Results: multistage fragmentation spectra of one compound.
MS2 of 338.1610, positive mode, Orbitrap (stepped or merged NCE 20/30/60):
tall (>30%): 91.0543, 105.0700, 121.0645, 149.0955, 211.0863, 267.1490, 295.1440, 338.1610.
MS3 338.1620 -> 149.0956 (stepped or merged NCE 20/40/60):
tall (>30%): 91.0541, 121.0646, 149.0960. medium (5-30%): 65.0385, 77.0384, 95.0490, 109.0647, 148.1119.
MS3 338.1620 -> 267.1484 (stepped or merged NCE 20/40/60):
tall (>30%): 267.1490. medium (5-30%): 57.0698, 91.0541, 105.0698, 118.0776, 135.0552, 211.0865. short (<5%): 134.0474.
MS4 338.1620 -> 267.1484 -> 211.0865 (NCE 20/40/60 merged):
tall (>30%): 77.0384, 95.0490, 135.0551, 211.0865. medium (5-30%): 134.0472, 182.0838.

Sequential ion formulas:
C18H20N5O2+ -(C8H7N5O)-> C10H13O+
adduct	[M+H]+
formula	C18H19N5O2
smiles	CC(C)(C)c1ccc(Oc2nnnn2-c2ccc(C(N)=O)cc2)cc1
